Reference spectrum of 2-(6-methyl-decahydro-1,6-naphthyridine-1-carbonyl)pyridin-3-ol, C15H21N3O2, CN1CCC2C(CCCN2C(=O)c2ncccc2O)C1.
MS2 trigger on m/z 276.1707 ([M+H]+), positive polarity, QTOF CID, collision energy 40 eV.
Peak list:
strong (>30%): 94.029 [C5H4NO+] 95.086 [C7H11+] 110.097 [C7H12N+] 122.024 [C6H4NO2+] 124.113 [C8H14N+] 138.129 [C9H16N+] 151.051 [C7H7N2O2+] 155.155 [C9H19N2+]
medium (5-30%): 96.081 [C6H10N+] 112.113 [C7H14N+] 181.135 [C10H17N2O+] 276.171 [C15H22N3O2+]
